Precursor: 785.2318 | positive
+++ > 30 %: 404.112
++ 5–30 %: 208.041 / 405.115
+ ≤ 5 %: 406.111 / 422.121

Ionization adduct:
[2M+Na]+
Neutral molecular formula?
C19H21F2NO3S
Instrument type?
Bruker timsTOF Pro 2
CE:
stepped 20/40/60 eV
Collision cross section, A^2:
261.3
